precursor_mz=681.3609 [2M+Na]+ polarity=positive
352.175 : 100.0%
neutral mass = 329.1852
formula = C17H23N5O2
fragments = 352.175 C17H23N5NaO2+
instrument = Bruker timsTOF Pro 2
collision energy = 40 eV
ccs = 265.4
